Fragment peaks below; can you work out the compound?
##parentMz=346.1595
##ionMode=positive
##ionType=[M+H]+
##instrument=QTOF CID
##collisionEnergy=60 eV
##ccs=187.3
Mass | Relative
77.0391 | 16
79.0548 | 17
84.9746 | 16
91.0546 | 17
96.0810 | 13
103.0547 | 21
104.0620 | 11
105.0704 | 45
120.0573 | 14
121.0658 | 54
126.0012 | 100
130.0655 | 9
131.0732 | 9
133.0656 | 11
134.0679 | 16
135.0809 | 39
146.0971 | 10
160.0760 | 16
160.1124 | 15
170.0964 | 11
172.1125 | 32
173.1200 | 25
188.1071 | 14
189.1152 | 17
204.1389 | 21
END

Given [M+H]+, one obtains M = 346.1595 - 1.0073 = 345.1522 Da.
formula_candidates=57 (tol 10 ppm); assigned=C18H23N3O2S; error=+3.3 ppm; rdbe=9
Can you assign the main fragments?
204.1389 C13H18NO+, loss of C5H6N2OS
189.1152 C12H15NO+, loss of C6H9N2OS
173.1200 C12H15N+, loss of C6H9N2O2S
172.1125 C12H14N+, loss of C6H10N2O2S
135.0809 C9H11O+, loss of C9H13N3OS
126.0012 C5H4NOS+, loss of C13H20N2O
121.0658 C8H9O+, loss of C10H15N3OS
105.0704 C8H9+, loss of C10H15N3O2S
103.0547 C8H7+, loss of C10H17N3O2S
Fragment-to-structure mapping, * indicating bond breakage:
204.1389 *C(CN1CCCC1)c1ccc(OC)cc1
189.1152 *Oc1ccc(C(*)CN2CCCC2)cc1
173.1200 *c1ccc(C(*)CN2CCCC2)cc1
172.1125 *c1ccc(C(*)CN2CCCC2)cc1
Pretty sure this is COc1ccc(C(CN2CCCC2)NC(=O)c2csnc2C)cc1 - formula checks out as C18H23N3O2S.
